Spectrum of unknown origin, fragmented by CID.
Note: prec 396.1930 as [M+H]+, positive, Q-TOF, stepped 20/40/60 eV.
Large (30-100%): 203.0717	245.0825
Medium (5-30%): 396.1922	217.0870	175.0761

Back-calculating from [M+H]+, 396.1930 - 1.0073 yields a neutral mass of 395.1857 Da.
At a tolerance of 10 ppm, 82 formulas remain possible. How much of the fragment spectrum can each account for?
C19H26FN3O5 +0.2 ppm, 100%
C20H30NO5P -1.1 ppm, 100%
C22H25N3O4 +3.1 ppm, 100%
Rather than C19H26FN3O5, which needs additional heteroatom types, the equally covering C22H25N3O4 is selected (+3.1 ppm, RDBE 12).
Fragments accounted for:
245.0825 C14H13O4+, loss of C8H13N3
217.0870 C13H13O3+, loss of C9H13N3O
203.0717 C12H11O3+, loss of C10H15N3O
175.0761 C11H11O2+, loss of C11H15N3O2
Note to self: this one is COc1ccc2c(C)c(CCC(=O)N3CCCCC3c3cn[nH]c3)c(=O)oc2c1, C22H25N3O4.
